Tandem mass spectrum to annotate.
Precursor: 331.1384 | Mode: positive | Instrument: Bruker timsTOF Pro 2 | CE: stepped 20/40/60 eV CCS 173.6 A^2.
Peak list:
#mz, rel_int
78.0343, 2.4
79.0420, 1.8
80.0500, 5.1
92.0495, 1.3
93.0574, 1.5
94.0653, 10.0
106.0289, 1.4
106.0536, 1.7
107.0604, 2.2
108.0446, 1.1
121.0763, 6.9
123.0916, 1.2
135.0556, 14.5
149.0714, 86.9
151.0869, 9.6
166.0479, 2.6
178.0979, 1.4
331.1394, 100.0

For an [M+H]+ ion, the uncharged species has mass 331.1384 - 1.0073 = 330.1311 Da.
10 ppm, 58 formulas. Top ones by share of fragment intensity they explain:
C14H17F3N4O2 +2.3 ppm, 100%
C12H14N10O2 +3.0 ppm, 100%
C16H18N4O4 -5.1 ppm, 100%
On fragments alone C14H17F3N4O2 and C12H14N10O2 are a draw. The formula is C14H17F3N4O2 (+2.3 ppm, RDBE 7).
Major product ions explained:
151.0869 C8H11N2O+, loss of C6H7F3N2O
149.0714 C8H9N2O+, loss of C6H9F3N2O
135.0556 C7H7N2O+, loss of C7H11F3N2O
121.0763 C7H9N2+, loss of C7H9F3N2O2
80.0500 C5H6N+, loss of C9H12F3N3O2
Putative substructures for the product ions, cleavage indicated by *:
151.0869 *C(=O)c1ccc(N(C)C)nc1
149.0714 *C(=O)c1ccc(N(C)C)nc1
121.0763 *c1ccc(N(C)C)nc1
80.0500 *c1ccc(*)nc1
The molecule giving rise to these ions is CN(C)c1ccc(C(=O)N2CC(C(N)=O)C(C(F)(F)F)C2)cn1 (C14H17F3N4O2).
